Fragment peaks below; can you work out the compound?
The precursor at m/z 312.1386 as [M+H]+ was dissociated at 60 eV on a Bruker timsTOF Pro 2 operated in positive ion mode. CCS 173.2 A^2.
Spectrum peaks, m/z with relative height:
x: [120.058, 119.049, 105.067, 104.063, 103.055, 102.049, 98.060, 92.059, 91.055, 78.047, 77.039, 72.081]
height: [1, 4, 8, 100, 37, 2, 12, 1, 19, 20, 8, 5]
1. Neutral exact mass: 311.1304
2. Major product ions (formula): 104.063 C8H8+, 103.055 C8H7+, 98.060 C5H8NO+, 91.055 C7H7+, 78.047 C6H6+
3. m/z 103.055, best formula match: C8H7+
4. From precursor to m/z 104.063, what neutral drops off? C6H14N3O3S
5. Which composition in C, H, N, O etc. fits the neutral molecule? C14H21N3O3S
6. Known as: N-({4-[(methylsulfamoyl)methyl]phenyl}methyl)pyrrolidine-1-carboxamide
7. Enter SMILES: CNS(=O)(=O)Cc1ccc(CNC(=O)N2CCCC2)cc1
